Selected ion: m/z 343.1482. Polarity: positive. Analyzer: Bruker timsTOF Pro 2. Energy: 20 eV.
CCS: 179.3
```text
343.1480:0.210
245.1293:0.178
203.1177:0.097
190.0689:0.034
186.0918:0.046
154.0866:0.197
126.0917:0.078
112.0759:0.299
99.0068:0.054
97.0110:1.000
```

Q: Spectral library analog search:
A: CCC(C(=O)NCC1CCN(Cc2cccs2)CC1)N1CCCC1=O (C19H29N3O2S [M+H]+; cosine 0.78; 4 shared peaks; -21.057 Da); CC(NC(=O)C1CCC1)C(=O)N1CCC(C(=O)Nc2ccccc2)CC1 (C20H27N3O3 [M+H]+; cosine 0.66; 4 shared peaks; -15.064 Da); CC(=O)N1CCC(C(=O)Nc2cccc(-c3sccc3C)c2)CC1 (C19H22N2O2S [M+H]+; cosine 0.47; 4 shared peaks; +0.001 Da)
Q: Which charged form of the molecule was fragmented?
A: [M+H]+
Q: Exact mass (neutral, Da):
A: 342.1402
Q: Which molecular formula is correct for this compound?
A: C19H22N2O2S
Q: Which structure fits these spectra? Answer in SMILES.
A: CC(=O)N1CCC(C(=O)N(Cc2ccsc2)c2ccccc2)CC1
